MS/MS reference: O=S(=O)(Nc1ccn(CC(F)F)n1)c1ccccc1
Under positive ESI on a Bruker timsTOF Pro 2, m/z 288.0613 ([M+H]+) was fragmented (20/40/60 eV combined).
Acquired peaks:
{"ions": [[77.0391, 4], [96.0561, 35], [131.0610, 10], [146.0531, 30], [147.0608, 24], [157.0647, 8], [170.0719, 4], [171.0794, 3], [222.0847, 37], [270.0512, 12], [288.0619, 100]]}
